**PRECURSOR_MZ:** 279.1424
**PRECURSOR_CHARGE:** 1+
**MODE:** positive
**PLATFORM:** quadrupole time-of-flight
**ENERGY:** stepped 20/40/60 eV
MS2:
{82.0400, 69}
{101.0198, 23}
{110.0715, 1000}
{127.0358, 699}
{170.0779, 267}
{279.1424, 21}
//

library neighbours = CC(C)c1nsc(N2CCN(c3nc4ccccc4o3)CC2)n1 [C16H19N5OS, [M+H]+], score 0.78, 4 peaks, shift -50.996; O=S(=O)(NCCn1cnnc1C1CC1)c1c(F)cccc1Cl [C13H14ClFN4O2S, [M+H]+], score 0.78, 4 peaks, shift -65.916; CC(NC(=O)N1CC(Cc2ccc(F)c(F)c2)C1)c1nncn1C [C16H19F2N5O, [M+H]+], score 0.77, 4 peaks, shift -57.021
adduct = [M+H]+
neutral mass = 278.1343
candidate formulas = C13H23FO3S (-0.3 ppm), C11H17F3N4O (-1.2 ppm), C14H16F2N4 (+3.0 ppm); 17 CHNOPSFCl formulas within 10 ppm
formula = C14H16F2N4
name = [(2,6-difluorophenyl)methyl](1-{5H,6H,7H-pyrrolo[2,1-c][1,2,4]triazol-3-yl}ethyl)amine
smiles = Fc1cccc(F)c1CNC(C)c1nnc2n1CCC2
